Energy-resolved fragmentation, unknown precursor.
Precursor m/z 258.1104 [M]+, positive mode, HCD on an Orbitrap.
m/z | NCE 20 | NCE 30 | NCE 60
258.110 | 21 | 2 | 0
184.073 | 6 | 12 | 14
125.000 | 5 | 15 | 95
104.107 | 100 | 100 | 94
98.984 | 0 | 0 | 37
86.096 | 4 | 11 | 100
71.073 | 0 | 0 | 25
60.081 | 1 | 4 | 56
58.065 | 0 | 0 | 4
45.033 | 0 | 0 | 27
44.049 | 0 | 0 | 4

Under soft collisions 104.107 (C5H14NO+) leads; under hard collisions 86.096 (C5H12N+) leads.
FRAGMENTS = 184.073 C5H15NO4P+, 125.000 C2H6O4P+, 104.107 C5H14NO+, 98.984 H4O4P+, 86.096 C5H12N+, 71.073 C4H9N+, 60.081 C3H10N+, 45.033 C2H5O+
FORMULA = C8H21NO6P+
SMILES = C[N+](C)(C)CCOP(=O)(O)OCC(O)CO
NAME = Choline Alfoscerate
